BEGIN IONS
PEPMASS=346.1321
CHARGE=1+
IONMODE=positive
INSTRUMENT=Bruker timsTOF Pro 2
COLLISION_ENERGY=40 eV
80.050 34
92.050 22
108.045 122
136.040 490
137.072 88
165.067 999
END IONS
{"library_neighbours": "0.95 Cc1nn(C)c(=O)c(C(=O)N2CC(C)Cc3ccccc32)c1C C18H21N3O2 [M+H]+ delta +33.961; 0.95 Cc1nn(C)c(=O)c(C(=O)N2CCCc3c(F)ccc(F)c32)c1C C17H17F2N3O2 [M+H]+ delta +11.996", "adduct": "[M+H]+", "formula": "C18H20ClN3O2", "rdbe": "10", "smiles": "Cc1nn(C)c(=O)c(C(=O)N2CC(C)(C)c3c(Cl)cccc32)c1C", "name": "4-(4-chloro-3,3-dimethyl-2,3-dihydro-1H-indole-1-carbonyl)-2,5,6-trimethyl-2,3-dihydropyridazin-3-one"}
